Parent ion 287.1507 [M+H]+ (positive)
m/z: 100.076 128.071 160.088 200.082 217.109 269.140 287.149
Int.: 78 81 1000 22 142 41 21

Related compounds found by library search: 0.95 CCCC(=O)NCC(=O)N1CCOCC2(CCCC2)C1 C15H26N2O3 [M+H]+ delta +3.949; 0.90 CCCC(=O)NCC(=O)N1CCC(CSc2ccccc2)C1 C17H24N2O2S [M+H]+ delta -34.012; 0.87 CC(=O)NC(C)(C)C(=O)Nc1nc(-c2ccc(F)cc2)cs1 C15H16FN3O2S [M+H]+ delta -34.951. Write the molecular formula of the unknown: C15H18N4O2. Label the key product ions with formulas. 269.140 C15H17N4O+, 217.109 C11H13N4O+, 160.088 C9H10N3+, 128.071 C6H10NO2+, 100.076 C5H10NO+. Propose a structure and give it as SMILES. CCCC(=O)NCC(=O)Nc1ccn(-c2ccccc2)n1. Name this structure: N-{[(1-phenyl-1H-pyrazol-3-yl)carbamoyl]methyl}butanamide. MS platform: Bruker timsTOF Pro 2. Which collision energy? 20 eV. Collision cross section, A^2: 170.7.
